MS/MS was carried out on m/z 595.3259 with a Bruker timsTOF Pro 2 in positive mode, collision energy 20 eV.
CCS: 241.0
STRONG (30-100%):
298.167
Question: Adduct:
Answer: [2M+H]+
Question: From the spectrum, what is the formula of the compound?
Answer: C16H19N5O
Question: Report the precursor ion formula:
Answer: C32H39N10O2+
Question: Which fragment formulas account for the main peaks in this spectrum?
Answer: 298.167 C16H20N5O+
